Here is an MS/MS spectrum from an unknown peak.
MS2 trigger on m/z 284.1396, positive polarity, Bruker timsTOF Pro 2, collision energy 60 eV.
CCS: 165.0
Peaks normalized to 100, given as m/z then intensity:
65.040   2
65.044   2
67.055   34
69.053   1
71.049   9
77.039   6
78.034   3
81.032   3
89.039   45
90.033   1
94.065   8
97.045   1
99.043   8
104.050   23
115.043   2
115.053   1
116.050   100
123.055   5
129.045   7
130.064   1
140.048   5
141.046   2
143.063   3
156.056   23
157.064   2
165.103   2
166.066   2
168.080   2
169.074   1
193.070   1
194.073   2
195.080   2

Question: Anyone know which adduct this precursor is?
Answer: [M+H]+
Question: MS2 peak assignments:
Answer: 156.056 C9H6N3+, 116.050 C8H6N+, 67.055 C5H7+
Question: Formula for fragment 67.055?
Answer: C5H7+
Question: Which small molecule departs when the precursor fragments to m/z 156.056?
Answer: C7H12O2
Question: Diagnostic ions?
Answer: 77.039 = phenyl
Question: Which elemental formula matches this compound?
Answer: C16H17N3O2
Question: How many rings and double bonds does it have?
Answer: 10
Question: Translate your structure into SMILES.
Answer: CCOC1CC(c2nc(-c3ccc4[nH]ccc4c3)no2)C1
